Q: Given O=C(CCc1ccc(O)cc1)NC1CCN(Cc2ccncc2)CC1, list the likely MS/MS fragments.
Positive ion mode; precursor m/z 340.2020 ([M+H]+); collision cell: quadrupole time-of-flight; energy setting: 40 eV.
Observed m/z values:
m/z I(rel)
70.0659 67
80.0502 94
92.0504 162
96.0816 60
107.0498 470
121.0769 110
147.0924 56
175.1234 999
CCS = 179.8
